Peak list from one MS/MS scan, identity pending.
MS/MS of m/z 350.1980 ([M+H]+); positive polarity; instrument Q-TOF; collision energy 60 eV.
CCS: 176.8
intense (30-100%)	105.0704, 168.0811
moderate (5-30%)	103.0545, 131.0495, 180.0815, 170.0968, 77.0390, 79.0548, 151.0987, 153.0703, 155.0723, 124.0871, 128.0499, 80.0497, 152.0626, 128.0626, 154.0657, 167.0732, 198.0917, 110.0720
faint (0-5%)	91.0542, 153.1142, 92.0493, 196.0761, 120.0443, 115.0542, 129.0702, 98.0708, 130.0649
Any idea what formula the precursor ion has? C20H24N5O+. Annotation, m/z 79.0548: C6H7+. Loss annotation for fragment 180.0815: C7H14N4O. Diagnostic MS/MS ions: 77.0390 = phenyl. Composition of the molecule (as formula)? C20H23N5O. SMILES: CCc1nnc2n1CCN(C(=O)c1cccn1CCc1ccccc1)C2.
